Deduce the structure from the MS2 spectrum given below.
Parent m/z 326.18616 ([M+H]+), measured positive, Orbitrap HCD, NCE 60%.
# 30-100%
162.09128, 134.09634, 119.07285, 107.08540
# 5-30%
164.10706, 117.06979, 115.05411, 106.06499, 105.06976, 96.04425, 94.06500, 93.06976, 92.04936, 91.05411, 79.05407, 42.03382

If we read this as [M+H]+, the neutral should be 326.18616 - 1.0073 = 325.1789 Da.
Formula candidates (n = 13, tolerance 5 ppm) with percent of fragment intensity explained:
C19H23N3O2 -0.4 ppm, 100%
C16H24FN3O3 -4.0 ppm, 100%
C12H20FN9O +4.3 ppm, 100%
Equal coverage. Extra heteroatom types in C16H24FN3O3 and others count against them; C19H23N3O2 stands (-0.4 ppm, RDBE 10).
With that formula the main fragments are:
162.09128 C10H12NO+, loss of C9H12N2O
134.09634 C9H12N+, loss of C10H12N2O2
119.07285 C8H9N+, loss of C11H15N2O2
117.06979 C9H9+, loss of C10H15N3O2
115.05411 C9H7+, loss of C10H17N3O2
105.06976 C8H9+, loss of C11H15N3O2
96.04425 C5H6NO+, loss of C14H18N2O
Confirmed: Cc1nc(C(C)C)ccc1C(=O)N1CCC(Oc2ccccn2)C1 (C19H23N3O2).
